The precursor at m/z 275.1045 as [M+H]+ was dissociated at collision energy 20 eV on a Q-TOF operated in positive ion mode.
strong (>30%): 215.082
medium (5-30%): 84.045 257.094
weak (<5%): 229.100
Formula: C14H14N2O4
Smiles: c1(C)cc(C(=O)Nc2ccc(CCC(=O)O)cc2)on1
Name: 3-[4-(3-methyl-1,2-oxazole-5-amido)phenyl]propanoic acid
